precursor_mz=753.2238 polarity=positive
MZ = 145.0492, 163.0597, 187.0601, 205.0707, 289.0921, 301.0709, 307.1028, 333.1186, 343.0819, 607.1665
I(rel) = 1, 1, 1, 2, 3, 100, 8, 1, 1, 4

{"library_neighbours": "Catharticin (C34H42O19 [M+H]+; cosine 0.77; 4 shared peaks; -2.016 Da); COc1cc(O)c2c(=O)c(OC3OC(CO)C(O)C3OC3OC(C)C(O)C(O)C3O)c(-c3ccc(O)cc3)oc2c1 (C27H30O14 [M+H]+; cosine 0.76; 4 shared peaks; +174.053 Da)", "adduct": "[M+H]+", "formula": "C34H40O19", "neutral_losses": "C6H10O4 (an anhydro-deoxyhexose) to 607.1665", "class": "Phenylpropanoids and polyketides > Flavonoids > Flavonoid glycosides", "smiles": "COc1cc(O)c2c(=O)c(OC3OC(COC(=O)CC(C)(O)CC(=O)O)C(OC4OC(C)C(O)C(O)C4O)C(O)C3O)c(-c3ccc(O)cc3)oc2c1", "instrument": "Orbitrap ID-X", "collision_energy": "15% (normalized)"}
